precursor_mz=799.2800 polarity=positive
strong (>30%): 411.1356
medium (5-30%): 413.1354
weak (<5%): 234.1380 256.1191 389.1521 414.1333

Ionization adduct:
[2M+Na]+
Elemental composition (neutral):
C20H24N2O4S
Contained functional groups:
amide, aniline nitrogen, sulfonamide, benzene ring, morpholine
What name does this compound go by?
4-methyl-N-(2-methylphenyl)-N-[2-(morpholin-4-yl)-2-oxoethyl]benzene-1-sulfonamide
Candidate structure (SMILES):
Cc1ccc(S(=O)(=O)N(CC(=O)N2CCOCC2)c2ccccc2C)cc1
Instrument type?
Bruker timsTOF Pro 2
Collision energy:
40 eV
CCS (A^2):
284.6
